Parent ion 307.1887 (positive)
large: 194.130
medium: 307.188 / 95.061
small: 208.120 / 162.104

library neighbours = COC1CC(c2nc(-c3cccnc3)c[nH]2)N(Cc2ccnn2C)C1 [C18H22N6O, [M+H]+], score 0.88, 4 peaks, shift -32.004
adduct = [M+H]+
formula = C14H22N6O2
fragments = 194.130 C10H16N3O+, 162.104 C9H12N3+, 95.061 C5H7N2+
groups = methoxy, tertiary amine, pyrrolidine, pyrazole
smiles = Cn1ccc(CN2CC(OC)CC2c2n[nH]c(=O)n2CC)n1
instrument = Bruker timsTOF Pro 2
collision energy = 20 eV
